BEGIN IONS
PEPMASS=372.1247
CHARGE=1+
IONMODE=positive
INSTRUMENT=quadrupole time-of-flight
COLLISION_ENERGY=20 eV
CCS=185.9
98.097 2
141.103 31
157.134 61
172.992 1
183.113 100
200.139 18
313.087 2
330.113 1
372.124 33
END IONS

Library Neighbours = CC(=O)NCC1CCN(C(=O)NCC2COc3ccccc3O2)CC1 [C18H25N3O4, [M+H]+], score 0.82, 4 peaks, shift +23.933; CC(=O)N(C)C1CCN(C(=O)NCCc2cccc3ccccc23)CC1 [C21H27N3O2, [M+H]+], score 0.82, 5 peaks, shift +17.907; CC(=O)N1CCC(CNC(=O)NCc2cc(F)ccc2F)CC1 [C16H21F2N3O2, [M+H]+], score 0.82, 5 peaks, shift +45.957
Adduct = [M+H]+
Formula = C17H23Cl2N3O2
Rdbe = 7
Smiles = CC(=O)NCC1CCCN(C(=O)NC(C)c2cc(Cl)ccc2Cl)C1
